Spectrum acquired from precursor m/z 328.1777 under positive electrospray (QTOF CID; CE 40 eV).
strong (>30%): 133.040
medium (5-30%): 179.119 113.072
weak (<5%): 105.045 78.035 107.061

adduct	[M+H]+
candidate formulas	C17H21N5O2 (+2.7 ppm), C17H29NOS2 (+4.2 ppm), C9H26ClN9S (-4.9 ppm), C13H27ClFN3O3 (-6.3 ppm), C22H21N3 (-9.5 ppm); 30 CHNOPSFCl formulas within 10 ppm
formula	C17H21N5O2
smiles	n1nc(CC2CCC(NC(=O)c3ccc(C#N)n3C)C2)oc1CC
